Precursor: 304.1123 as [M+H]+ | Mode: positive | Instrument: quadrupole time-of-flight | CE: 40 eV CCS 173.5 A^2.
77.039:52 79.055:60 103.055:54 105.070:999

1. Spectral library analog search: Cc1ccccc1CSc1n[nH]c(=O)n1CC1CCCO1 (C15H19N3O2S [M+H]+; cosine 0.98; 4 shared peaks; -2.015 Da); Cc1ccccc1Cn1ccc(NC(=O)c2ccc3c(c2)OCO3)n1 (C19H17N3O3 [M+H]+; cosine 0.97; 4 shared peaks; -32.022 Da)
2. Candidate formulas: C15H17N3O2S (+2.9 ppm), C13H19FNO4P (+4.8 ppm), C12H15F2N3O4 (+6.5 ppm); 44 CHNOPSFCl formulas within 10 ppm
3. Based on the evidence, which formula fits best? C15H17N3O2S
4. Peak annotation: 105.070 C8H9+; 103.055 C8H7+; 79.055 C6H7+; 77.039 C6H5+
5. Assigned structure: Cc1ccc(CSc2nnc(CN3CCCC3=O)o2)cc1
6. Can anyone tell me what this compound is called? 1-[(5-{[(4-methylphenyl)methyl]sulfanyl}-1,3,4-oxadiazol-2-yl)methyl]pyrrolidin-2-one
